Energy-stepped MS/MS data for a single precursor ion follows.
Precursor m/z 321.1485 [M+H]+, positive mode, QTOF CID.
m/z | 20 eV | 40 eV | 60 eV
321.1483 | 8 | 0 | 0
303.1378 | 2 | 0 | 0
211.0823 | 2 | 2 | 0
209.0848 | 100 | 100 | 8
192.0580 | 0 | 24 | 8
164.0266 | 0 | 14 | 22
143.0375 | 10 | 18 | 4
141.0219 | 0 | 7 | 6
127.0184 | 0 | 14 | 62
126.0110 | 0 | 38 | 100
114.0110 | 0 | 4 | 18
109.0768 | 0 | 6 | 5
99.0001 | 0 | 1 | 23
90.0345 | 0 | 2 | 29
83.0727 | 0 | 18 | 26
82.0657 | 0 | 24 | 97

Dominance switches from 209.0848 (C11H14ClN2+) to 126.0110 (C6H5ClN+) across the collision energy range.
{"fragments": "209.0848 C11H14ClN2+; 192.0580 C11H11ClN+; 164.0266 C9H7ClN+; 143.0375 C6H8ClN2+; 126.0110 C6H5ClN+; 114.0110 C5H5ClN+; 90.0345 C6H4N+; 82.0657 C5H8N+", "formula": "C16H21ClN4O", "smiles": "c1(C(C)C)nc(C2(NCc3cc(Cl)ccn3)CCCC2)no1"}
